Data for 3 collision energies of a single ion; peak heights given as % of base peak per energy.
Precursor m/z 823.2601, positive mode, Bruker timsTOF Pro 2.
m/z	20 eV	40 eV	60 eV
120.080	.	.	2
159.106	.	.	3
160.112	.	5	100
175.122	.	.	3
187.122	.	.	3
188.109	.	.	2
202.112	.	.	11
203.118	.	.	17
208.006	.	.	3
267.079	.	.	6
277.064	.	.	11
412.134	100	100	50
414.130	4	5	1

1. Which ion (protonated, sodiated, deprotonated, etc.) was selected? [2M+H]+
2. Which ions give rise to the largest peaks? 277.064 C13H13N2O3S+; 203.118 C12H15N2O+; 160.112 C11H14N+
3. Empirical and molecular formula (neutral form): C21H21N3O4S
4. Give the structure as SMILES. Cc1ccc(N2CCCC(NS(=O)(=O)c3ccccc3-c3ccno3)C2=O)cc1
